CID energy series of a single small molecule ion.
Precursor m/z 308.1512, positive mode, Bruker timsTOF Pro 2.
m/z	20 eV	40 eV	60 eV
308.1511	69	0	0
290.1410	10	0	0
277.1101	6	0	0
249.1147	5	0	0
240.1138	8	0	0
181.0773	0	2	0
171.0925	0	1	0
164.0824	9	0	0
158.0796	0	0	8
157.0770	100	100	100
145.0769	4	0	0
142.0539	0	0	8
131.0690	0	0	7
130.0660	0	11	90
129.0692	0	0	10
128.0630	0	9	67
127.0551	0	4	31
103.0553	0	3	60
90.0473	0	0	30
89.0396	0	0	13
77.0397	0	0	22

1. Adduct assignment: [M+H]+
2. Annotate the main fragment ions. 290.1410 C17H16N5+; 157.0770 C10H9N2+; 90.0473 C7H6+; 89.0396 C7H5+; 77.0397 C6H5+
3. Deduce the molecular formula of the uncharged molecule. C17H17N5O
4. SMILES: CNC(=O)c1cccc(NCc2ccc(-n3cccn3)cc2)n1
